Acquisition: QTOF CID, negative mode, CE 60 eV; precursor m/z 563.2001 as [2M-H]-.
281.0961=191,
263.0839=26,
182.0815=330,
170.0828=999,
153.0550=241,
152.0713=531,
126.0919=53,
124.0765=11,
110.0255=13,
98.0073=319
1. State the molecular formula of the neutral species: C13H18N2O3S
2. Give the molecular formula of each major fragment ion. 182.0815 C9H12NO3-; 170.0828 C8H12NO3-; 153.0550 C8H9O3-; 152.0713 C8H10NO2-; 98.0073 C4H4NS-
3. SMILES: O=C(O)C1CCC(C(=O)NCCc2nccs2)CC1
